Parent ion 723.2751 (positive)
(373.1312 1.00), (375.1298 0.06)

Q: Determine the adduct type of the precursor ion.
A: [2M+Na]+
Q: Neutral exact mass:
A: 350.1413
Q: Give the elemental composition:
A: C16H22N4O3S
Q: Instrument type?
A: Bruker timsTOF Pro 2
Q: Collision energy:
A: 20/40/60 eV combined
Q: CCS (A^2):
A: 250.8
